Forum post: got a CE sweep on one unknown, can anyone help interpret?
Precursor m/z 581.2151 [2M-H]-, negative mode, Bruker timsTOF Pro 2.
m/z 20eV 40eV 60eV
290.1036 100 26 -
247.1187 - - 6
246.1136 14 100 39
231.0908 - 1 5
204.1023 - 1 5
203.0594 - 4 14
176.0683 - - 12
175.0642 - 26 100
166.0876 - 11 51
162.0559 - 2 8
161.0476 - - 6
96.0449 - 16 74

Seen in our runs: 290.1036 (C15H16NO5-) tops the low-energy scan, 175.0642 (C10H9NO2-) tops the high-energy scan.
Question: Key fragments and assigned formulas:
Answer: 290.1036 C15H16NO5-, 246.1136 C14H16NO3-, 175.0642 C10H9NO2-, 166.0876 C9H12NO2-, 96.0449 C5H6NO-
Question: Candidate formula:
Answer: C15H17NO5
Question: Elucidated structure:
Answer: Cc1oc(C(C)C)cc1C(=O)NCc1ccc(C(=O)O)o1
Question: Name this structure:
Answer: 5-({[2-methyl-5-(propan-2-yl)furan-3-yl]formamido}methyl)furan-2-carboxylic acid
